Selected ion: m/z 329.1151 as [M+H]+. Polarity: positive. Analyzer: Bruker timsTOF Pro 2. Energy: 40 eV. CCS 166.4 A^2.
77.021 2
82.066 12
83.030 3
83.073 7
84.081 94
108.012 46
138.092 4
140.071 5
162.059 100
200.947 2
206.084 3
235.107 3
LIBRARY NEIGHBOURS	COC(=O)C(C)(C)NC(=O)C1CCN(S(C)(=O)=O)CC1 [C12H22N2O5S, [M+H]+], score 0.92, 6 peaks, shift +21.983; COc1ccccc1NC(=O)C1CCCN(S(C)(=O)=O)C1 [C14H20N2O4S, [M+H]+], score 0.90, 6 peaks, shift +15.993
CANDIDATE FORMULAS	C15H21FN2OS2 (-0.3 ppm), C13H23F2O3PS (+1.4 ppm), C12H19F3N2O3S (+3.0 ppm); 68 CHNOPSFCl formulas within 10 ppm
FORMULA	C12H19F3N2O3S
FRAGMENTS	162.059 C6H12NO2S+, 108.012 C2H6NO2S+, 84.081 C5H10N+, 83.073 C5H9N+, 82.066 C5H8N+
DIAGNOSTIC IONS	84.081 = tetrahydropyridinium (piperidine type)
SMILES	C1CC(C(=O)NC2(C(F)(F)F)CCC2)CCN1S(C)(=O)=O
